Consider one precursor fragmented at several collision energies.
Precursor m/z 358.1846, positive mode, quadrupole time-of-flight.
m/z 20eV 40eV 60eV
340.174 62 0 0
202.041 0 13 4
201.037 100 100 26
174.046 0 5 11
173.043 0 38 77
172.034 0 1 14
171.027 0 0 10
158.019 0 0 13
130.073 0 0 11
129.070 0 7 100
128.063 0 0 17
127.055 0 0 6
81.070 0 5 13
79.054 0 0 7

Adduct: [M+H]+
Formula: C21H27NO2S
Smiles: Cc1ccc(-c2ccsc2C(=O)NCCCC2CCCCC2O)cc1
